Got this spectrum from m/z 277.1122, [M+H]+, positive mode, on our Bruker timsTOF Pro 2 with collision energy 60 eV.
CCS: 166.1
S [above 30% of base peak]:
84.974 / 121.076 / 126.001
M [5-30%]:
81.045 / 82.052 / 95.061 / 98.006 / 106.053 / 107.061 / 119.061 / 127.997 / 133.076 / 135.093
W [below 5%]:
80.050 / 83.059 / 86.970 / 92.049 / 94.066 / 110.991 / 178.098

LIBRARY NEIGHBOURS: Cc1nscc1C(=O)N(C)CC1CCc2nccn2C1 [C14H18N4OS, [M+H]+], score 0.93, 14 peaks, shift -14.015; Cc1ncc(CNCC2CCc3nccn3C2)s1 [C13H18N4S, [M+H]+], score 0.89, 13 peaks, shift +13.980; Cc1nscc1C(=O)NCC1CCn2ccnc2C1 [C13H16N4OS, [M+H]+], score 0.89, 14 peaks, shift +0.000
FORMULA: C13H16N4OS
FRAGMENTS: 126.001 C5H4NOS+; 121.076 C7H9N2+; 119.061 C7H7N2+; 107.061 C6H7N2+; 81.045 C4H5N2+
RDBE: 8
GROUPS: amide, imidazole
SMILES: Cc1nscc1C(=O)NCC1CCc2nccn2C1
